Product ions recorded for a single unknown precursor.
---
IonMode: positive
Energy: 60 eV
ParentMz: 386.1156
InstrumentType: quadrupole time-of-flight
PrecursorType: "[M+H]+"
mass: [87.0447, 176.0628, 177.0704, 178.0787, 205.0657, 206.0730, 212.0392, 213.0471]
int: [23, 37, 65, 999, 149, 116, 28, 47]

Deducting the [M+H]+ adduct from the precursor gives 386.1156 - 1.0073 = 385.1083 Da.
Of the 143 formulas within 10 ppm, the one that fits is C21H20ClNO4 (+0.6 ppm, RDBE 12).
Major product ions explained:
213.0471 C14H10Cl+, loss of C7H11NO4
205.0657 C15H9O+, loss of C6H12ClNO3
178.0787 C14H10+, loss of C7H11ClNO4
177.0704 C14H9+, loss of C7H12ClNO4
176.0628 C14H8+, loss of C7H13ClNO4
Fragment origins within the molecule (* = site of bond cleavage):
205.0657 *Cc1oc2ccc(*)cc2c1-c1ccccc1
Verdict: O=C(CC1OCCCO1)NCc1oc2ccc(Cl)cc2c1-c1ccccc1 (formula C21H20ClNO4).
